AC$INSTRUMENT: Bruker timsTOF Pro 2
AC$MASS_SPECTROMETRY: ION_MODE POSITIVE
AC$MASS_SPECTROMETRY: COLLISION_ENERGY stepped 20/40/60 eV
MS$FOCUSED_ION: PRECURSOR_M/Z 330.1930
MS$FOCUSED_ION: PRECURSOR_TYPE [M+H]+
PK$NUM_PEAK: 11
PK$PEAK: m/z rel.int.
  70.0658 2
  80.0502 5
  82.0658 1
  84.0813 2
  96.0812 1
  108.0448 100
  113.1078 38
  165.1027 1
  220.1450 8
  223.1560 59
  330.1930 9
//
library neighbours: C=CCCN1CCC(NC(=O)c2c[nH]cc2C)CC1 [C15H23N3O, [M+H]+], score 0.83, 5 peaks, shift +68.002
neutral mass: 329.1852
formula: C17H23N5O2
smiles: Cc1[nH]ccc1C(=O)N1CCCN(Cc2noc(C3CC3)n2)CC1
